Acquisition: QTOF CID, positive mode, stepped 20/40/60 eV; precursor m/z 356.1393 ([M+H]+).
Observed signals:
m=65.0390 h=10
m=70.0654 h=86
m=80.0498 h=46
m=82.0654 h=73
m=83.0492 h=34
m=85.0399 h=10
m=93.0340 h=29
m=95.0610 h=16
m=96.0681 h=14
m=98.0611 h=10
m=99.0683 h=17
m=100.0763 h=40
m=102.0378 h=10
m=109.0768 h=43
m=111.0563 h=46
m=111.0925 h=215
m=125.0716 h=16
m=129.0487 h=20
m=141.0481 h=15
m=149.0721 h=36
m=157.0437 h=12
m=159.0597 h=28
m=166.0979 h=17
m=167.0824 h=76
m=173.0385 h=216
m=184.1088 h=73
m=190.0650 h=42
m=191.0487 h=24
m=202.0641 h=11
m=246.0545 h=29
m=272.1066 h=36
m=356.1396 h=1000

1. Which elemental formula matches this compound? C14H21N5O4S
2. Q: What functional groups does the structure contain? sulfonamide, imidazole
3. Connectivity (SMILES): Cc1noc(C2CCC(CNS(=O)(=O)c3c[nH]c(C(C)C)n3)O2)n1
